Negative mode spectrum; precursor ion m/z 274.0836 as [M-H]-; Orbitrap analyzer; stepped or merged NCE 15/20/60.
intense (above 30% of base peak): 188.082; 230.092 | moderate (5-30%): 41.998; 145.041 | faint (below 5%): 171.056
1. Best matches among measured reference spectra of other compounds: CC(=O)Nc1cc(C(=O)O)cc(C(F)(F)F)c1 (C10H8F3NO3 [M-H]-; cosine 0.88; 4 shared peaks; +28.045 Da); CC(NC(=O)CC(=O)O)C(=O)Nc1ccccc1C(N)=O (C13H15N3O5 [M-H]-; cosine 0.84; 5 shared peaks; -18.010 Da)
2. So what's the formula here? C13H13N3O4
3. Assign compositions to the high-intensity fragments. 230.092 C12H12N3O2-, 188.082 C10H10N3O-, 145.041 C8H5N2O-, 41.998 CNO-
4. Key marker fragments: 41.998 = cyanate
5. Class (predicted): Benzodiazines
6. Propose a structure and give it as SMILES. CC(NC(=O)CC(=O)O)c1nc(=O)c2ccccc2[nH]1
